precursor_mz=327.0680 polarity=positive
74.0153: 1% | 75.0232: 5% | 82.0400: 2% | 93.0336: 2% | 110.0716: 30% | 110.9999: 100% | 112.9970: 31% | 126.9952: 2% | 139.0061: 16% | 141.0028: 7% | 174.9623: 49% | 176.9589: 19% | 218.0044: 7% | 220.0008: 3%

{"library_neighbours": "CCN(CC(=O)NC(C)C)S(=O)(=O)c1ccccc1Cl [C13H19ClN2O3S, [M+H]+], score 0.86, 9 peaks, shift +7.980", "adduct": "[M+H]+", "candidate_formulas": "C13H15ClN4O2S (+0.9 ppm), C10H13ClF2N4O4 (+4.2 ppm), C12H4F2N10 (+5.8 ppm); 99 CHNOPSFCl formulas within 10 ppm", "formula": "C13H15ClN4O2S", "fragments": "174.9623 C6H4ClO2S+; 110.9999 C6H4Cl+; 110.0716 C5H8N3+", "smiles": "O=S(=O)(NCCn1cnnc1C1CC1)c1ccccc1Cl", "instrument": "Bruker timsTOF Pro 2", "collision_energy": "40 eV", "ccs": "168.2"}
